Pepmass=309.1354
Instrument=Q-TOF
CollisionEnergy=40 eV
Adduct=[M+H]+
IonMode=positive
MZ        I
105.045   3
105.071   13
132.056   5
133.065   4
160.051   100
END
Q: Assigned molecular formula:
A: C17H16N4O2
Q: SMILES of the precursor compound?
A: Cc1ccn2ncc(C(=O)NCc3ccc4c(c3)COC4)c2n1
Q: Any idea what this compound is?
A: N-[(1,3-dihydro-2-benzofuran-5-yl)methyl]-5-methylpyrazolo[1,5-a]pyrimidine-3-carboxamide
